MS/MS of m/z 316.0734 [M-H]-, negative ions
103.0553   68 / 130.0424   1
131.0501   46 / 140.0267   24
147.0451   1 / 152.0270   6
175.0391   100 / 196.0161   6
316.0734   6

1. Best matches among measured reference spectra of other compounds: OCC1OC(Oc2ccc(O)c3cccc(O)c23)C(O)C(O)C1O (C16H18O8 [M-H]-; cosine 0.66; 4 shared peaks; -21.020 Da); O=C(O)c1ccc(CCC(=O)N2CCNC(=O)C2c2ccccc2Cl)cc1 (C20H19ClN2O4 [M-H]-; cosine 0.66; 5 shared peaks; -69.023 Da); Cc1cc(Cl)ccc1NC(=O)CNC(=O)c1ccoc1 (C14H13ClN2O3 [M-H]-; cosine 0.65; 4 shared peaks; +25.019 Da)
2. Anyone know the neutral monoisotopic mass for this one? 317.0819
3. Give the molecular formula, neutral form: C17H16ClNO3
4. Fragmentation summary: 196.0161 C9H7ClNO2-; 152.0270 C8H7ClN-; 140.0267 C7H7ClN-; 131.0501 C9H7O-; 103.0553 C8H7-
5. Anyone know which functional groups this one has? carboxylic acid, ketone, aniline nitrogen, benzene ring, aryl chloride
6. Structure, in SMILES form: Cc1c(Cl)cccc1NC(CC(=O)c1ccccc1)C(=O)O
7. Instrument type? Orbitrap ID-X, MSn scans merged into one pseudo-MS2
8. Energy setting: NCE 15/20/40/60 merged
